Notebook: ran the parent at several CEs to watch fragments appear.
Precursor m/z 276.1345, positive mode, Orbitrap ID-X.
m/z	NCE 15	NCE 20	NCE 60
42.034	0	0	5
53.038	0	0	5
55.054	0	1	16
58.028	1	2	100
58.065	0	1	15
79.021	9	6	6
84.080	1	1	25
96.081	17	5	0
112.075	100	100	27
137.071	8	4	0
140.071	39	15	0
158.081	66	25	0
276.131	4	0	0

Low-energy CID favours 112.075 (C6H10NO+), whereas high-energy CID favours 58.028 (C2H4NO+).
1. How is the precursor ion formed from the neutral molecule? [M+H]+
2. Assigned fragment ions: 112.075 C6H10NO+, 96.081 C6H10N+, 84.080 C5H10N+, 58.065 C3H8N+, 58.028 C2H4NO+, 55.054 C4H7+
3. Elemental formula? C14H17N3O3
4. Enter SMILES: CNC(=O)C1(c2nc(-c3cc(C)oc3C)no2)CCC1
